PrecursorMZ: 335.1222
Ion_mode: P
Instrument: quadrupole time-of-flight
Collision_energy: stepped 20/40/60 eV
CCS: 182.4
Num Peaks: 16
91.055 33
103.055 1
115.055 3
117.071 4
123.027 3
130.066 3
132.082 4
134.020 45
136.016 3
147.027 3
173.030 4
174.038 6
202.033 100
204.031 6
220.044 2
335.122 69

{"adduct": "[M+H]+", "neutral_mass": "334.1140", "precursor_ion": "C20H19N2OS+", "fragments": "202.033 C11H8NOS+; 174.038 C10H8NS+; 173.030 C10H7NS+; 132.082 C9H10N+; 117.071 C9H9+; 115.055 C9H7+; 91.055 C7H7+", "diagnostic_ions": "91.055 = benzyl/tropylium", "formula": "C20H18N2OS", "rdbe": "13", "groups": "amide; benzene ring; thiazole", "smiles": "O=C(c1csc(Cc2ccccc2)n1)N1CCc2ccccc2C1"}
